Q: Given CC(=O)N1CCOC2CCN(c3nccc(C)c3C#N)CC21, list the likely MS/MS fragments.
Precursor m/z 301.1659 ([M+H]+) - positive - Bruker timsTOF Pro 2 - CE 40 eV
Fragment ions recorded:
pico 86.060 intens. 9.8 C4H8NO+, pico 100.076 intens. 27.3 C5H10NO+, pico 112.076 intens. 10.4 C6H10NO+, pico 114.092 intens. 9.0 C6H12NO+, pico 126.092 intens. 25.9 C7H12NO+, pico 146.072 intens. 49.4 C8H8N3+, pico 158.072 intens. 6.5 C9H8N3+, pico 170.073 intens. 8.9 C10H8N3+, pico 172.088 intens. 10.0 C10H10N3+, pico 182.082 intens. 6.8, pico 183.082 intens. 8.7, pico 186.104 intens. 25.6 C11H12N3+, pico 198.103 intens. 100.0 C12H12N3+, pico 216.114 intens. 82.6 C12H14N3O+, pico 259.156 intens. 85.7 C14H19N4O+, pico 301.167 intens. 17.4 C16H21N4O2+
CCS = 165.4
